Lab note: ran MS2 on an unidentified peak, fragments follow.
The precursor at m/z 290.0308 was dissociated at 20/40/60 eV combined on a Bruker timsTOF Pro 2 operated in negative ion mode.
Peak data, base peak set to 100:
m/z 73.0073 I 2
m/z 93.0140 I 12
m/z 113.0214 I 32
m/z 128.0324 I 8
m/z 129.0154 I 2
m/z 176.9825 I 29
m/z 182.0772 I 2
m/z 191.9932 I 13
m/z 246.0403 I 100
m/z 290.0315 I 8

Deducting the [M-H]- adduct from the precursor gives 290.0308 + 1.0073 = 291.0381 Da.
Of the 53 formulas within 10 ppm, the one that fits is C11H11F2NO4S (+1.3 ppm, RDBE 6).
Product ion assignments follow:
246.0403 C10H10F2NO2S-, loss of carbon dioxide (CO2)
191.9932 C6H4F2NO2S-, loss of C5H6O2
176.9825 C6H3F2O2S-, loss of C5H7NO2
113.0214 C6H3F2-, loss of C5H7NO4S
93.0140 C6H2F-, loss of C5H8FNO4S
Fragment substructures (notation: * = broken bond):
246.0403 *C1CCN(S(=O)(=O)c2cc(F)cc(F)c2)C1
191.9932 *N(*)S(=O)(=O)c1cc(F)cc(F)c1
176.9825 *S(=O)(=O)c1cc(F)cc(F)c1
113.0214 *c1cc(F)cc(F)c1
Assigned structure O=C(O)C1CCN(S(=O)(=O)c2cc(F)cc(F)c2)C1; molecular formula C11H11F2NO4S.
